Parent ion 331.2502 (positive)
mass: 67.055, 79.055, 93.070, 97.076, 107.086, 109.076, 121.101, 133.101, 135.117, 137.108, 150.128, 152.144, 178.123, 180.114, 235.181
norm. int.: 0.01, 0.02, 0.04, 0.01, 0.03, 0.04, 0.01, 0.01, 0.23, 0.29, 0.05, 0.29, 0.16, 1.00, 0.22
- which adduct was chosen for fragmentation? [M+H]+
- Which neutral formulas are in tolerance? C19H30N4O (+2.9 ppm), C9H28F2N10O (+4.1 ppm), C14H30F4N4 (+6.9 ppm), C12H27FN10 (+7.6 ppm); 10 CHNOPSFCl formulas within 10 ppm
- What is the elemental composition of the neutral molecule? C19H30N4O
- Molecular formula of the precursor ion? C19H31N4O+
- What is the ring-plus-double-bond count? 7
- Annotated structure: Cc1cc(C)n(CCCNC(=O)N2CC3CC4CC(C3)CC2C4)n1
- Instrument: Bruker timsTOF Pro 2
- CE: 40 eV
- CCS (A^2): 186.1
